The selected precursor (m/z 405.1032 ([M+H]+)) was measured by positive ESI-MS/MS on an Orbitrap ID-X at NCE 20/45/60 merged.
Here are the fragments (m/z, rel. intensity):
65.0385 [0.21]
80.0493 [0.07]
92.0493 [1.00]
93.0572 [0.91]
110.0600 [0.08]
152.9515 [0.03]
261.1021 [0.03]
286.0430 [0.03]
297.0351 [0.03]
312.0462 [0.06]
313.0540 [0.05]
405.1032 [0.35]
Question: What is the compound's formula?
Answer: C21H14ClFN6
Question: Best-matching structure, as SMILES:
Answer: N#Cc1cnc2cnc(NCc3cccnc3)cc2c1Nc1ccc(F)c(Cl)c1
Question: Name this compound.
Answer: Tpl2 Kinase Inhibitor
